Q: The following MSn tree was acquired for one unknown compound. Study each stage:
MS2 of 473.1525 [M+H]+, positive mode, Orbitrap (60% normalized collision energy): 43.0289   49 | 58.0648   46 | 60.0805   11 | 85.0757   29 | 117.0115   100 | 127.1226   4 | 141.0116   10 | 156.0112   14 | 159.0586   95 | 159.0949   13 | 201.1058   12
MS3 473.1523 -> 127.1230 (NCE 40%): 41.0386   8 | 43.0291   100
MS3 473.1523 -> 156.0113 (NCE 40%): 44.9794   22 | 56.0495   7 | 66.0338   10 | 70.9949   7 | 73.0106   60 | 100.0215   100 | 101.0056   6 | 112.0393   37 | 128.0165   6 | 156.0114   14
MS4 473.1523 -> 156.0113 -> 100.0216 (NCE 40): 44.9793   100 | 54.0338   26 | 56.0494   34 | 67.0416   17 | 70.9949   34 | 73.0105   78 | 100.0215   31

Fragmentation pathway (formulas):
C19H29N4O6S2+ -(C12H14N2O6S2)-> C7H15N2+
C19H29N4O6S2+ -(C13H23N3O4S)-> C6H6NO2S+ -(C2O2)-> C4H6NS+
formula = C19H28N4O6S2
class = Lactams / Beta lactams
name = Cefathiamidine
smiles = CC(=O)OCC1=C(C(=O)O)N2C(=O)C(NC(=O)CSC(=NC(C)C)NC(C)C)C2SC1
